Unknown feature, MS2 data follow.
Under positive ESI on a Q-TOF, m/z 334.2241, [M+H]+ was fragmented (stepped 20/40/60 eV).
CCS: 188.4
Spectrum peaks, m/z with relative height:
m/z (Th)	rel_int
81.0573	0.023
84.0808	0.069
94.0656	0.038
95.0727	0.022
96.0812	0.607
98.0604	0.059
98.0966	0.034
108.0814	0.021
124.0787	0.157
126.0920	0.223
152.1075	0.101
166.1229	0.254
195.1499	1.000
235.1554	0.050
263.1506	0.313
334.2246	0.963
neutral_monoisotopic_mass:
333.2165
Which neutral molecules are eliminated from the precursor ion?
C4H9N (pyrrolidine) to 263.1506
Hallmark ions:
84.0808 = tetrahydropyridinium (piperidine type)
Which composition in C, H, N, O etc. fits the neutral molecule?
C17H27N5O2
Structure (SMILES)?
C1CCCN1C(=O)C1CCN(CC(=O)Nc2cc(C)nn2C)CC1
Compound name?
N-(1,3-dimethyl-1H-pyrazol-5-yl)-2-[4-(pyrrolidine-1-carbonyl)piperidin-1-yl]acetamide
